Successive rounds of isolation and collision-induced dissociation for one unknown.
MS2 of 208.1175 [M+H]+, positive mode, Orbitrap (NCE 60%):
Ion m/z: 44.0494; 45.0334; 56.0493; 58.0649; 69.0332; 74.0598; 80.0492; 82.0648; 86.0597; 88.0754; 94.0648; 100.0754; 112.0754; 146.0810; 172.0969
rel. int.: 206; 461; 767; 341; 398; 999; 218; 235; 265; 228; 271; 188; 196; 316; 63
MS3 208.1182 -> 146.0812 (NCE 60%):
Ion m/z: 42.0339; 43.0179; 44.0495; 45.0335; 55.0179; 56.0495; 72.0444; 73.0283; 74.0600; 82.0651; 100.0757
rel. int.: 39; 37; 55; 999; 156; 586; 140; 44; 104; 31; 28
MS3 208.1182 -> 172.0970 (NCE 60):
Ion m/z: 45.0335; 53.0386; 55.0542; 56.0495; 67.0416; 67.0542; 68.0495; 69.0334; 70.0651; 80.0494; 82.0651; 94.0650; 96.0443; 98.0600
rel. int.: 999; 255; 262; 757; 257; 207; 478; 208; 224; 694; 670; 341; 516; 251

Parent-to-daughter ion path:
C8H18NO5+ -(C2H6O2)-> C6H12NO3+
C8H18NO5+ -(H4O2)-> C8H14NO3+
- Neutral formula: C8H17NO5
- Compound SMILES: OCCN1CC(O)C(O)C(O)C1CO
- Annotated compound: Miglitol
- Where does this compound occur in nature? Hintonia latiflora
